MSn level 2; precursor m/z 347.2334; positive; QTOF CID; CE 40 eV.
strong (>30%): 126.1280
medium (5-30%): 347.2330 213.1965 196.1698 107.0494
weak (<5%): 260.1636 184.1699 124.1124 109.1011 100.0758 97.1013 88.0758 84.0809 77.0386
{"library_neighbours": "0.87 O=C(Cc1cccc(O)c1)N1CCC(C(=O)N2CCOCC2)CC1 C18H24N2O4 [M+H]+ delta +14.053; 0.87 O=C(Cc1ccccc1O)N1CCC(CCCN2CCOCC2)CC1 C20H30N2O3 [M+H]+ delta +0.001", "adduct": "[M+H]+", "neutral_mass": "346.2256", "formula": "C20H30N2O3", "fragments": "213.1965 C12H25N2O+, 126.1280 C8H16N+, 107.0494 C7H7O+", "groups": "amide, phenol, tertiary amine, benzene ring, piperidine, morpholine", "smiles": "O=C(Cc1cccc(O)c1)N1CCC(CCCN2CCOCC2)CC1"}
